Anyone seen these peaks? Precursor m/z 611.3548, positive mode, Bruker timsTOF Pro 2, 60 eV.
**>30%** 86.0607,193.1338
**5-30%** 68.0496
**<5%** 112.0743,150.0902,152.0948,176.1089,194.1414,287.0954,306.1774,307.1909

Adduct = [2M+H]+
Formula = C16H23N3O3
Fragments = 193.1338 C11H17N2O+, 150.0902 C9H12NO+, 86.0607 C4H8NO+, 68.0496 C4H6N+
Smiles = COc1cccc(N2CCN(C(=O)C3CC(O)CN3)CC2)c1
